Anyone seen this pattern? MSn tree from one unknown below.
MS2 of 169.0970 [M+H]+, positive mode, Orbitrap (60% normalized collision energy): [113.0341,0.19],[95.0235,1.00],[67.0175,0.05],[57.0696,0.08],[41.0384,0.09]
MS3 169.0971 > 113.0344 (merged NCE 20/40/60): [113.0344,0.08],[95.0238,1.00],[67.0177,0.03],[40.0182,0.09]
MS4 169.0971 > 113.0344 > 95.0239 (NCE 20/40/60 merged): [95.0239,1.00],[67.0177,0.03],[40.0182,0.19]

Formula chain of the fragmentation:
C8H13N2O2+ -(C4H8)-> C4H5N2O2+ -(H2O)-> C4H3N2O+
Question: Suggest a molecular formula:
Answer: C8H12N2O2
Question: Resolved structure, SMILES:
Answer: C(C)(C)Cn1nccc1C(=O)O
Question: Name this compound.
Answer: 1-ISOBUTYL-1H-PYRAZOLE-5-CARBOXYLIC ACID
